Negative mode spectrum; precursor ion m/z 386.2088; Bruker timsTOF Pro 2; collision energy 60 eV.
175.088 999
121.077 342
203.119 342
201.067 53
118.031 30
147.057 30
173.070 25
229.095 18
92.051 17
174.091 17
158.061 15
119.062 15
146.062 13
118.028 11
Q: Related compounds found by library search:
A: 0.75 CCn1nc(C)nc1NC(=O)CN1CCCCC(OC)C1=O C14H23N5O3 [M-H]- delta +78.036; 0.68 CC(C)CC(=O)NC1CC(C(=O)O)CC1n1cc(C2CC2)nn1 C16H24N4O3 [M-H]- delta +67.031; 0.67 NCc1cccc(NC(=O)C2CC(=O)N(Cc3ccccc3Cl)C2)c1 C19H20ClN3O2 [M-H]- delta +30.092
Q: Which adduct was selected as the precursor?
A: [M+HCOO]-
Q: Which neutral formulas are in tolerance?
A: C20H27N3O2 (+0.8 ppm), C15H30F3N3S (-1.9 ppm), C18H26F3N3 (+8.0 ppm); 28 CHNOPSFCl formulas within 10 ppm
Q: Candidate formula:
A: C20H27N3O2
Q: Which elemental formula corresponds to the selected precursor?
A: C21H28N3O4-
Q: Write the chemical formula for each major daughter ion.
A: 203.119 C12H15N2O-, 175.088 C10H11N2O-, 121.077 C7H9N2-
Q: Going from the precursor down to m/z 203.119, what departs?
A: C9H13NO3
Q: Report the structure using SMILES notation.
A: c1(NC(=O)C2CCC2)cccc(CNC(=O)NCC2CC=CCC2)c1
Q: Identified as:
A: N-{3-[({[(cyclohex-3-en-1-yl)methyl]carbamoyl}amino)methyl]phenyl}cyclobutanecarboxamide
